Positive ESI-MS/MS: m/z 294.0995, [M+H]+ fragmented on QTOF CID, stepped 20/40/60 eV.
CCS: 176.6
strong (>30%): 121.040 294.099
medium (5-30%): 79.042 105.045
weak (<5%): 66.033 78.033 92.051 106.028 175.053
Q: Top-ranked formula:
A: C15H11N5O2
Q: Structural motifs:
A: pyridine
Q: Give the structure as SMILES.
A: Cc1cc(-c2nc(-c3ccncc3)no2)c2c(C)noc2n1
